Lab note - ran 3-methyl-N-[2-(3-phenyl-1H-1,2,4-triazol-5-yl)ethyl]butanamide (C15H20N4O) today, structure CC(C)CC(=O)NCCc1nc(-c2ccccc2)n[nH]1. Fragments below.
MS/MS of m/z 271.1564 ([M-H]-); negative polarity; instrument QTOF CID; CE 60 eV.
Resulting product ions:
> 114.0334 / 5
> 115.0431 / 86
> 130.0650 / 5
> 157.0648 / 24
> 158.0725 / 100 [C9H8N3-]
> 170.0733 / 3
Ion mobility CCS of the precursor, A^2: 171.8
